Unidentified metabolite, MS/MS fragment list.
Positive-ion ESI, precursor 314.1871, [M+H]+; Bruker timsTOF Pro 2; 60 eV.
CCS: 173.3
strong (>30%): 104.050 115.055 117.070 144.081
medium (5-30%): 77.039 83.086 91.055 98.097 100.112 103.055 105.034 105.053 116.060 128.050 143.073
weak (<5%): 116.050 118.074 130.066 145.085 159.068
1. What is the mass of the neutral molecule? 313.1790
2. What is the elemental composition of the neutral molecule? C18H23N3O2
3. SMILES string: O=C(NCCc1coc(-c2ccccc2)n1)N1CCCCCC1
